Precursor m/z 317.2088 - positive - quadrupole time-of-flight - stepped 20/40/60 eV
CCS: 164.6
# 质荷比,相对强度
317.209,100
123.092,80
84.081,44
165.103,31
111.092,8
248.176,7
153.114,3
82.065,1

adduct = [M+H]+
neutral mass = 316.2012
fragments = 165.103 C9H13N2O+, 123.092 C7H11N2+, 84.081 C5H10N+
diagnostic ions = 84.081 = tetrahydropyridinium (piperidine type)
formula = C16H24N6O
rdbe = 8
groups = amide, piperidine, pyrazole
smiles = Cc1nn(C)c(C)c1CCC(=O)N1CCCC(n2cncn2)C1
name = 1-[3-(1H-1,2,4-triazol-1-yl)piperidin-1-yl]-3-(1,3,5-trimethyl-1H-pyrazol-4-yl)propan-1-one
